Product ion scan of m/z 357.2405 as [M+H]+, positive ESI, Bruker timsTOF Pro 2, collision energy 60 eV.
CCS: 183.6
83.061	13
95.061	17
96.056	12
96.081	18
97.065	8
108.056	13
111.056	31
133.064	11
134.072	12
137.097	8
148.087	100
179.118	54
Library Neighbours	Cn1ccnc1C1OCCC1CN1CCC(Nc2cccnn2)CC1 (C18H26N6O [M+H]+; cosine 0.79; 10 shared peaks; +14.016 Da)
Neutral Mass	356.2325
Formula	C19H28N6O
Fragments	179.118 C10H15N2O+, 148.087 C8H10N3+, 134.072 C7H8N3+, 111.056 C5H7N2O+, 108.056 C5H6N3+, 96.081 C6H10N+, 95.061 C5H7N2+, 83.061 C4H7N2+
Groups	tertiary amine; piperidine; imidazole
Smiles	Cn1ccnc1C1OCCCC1CN1CCC(Nc2cccnn2)CC1
